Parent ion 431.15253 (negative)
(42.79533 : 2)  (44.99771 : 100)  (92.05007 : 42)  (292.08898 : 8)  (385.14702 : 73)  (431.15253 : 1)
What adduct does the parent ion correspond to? [M+HCOO]-. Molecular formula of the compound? C23H19FN4O. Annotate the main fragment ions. 385.14702 C23H18FN4O-, 292.08898 C17H11FN3O-, 92.05007 C6H6N-. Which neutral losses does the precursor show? CH2O2 (formic acid from the adduct) to 385.14702. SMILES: O=C(Cc1cccnc1)NCc1cn(-c2ccccc2)nc1-c1ccc(F)cc1. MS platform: Orbitrap ID-X. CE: NCE 15/20/60 merged.
